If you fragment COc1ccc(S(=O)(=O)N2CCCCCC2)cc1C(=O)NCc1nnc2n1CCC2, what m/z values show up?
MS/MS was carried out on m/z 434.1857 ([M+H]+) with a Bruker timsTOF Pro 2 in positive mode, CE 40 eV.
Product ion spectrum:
major, 30-100%: 151.0395	199.0065 [C8H7O4S+]	296.0956 [C14H18NO4S+] | moderate, 5-30%: 122.0715 [C6H8N3+]	135.0446 [C8H7O2+]	201.0042	298.0936	434.1854 [C20H28N5O4S+] | minor, 0-5%: 150.0317	220.1341
CCS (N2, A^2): 216.0
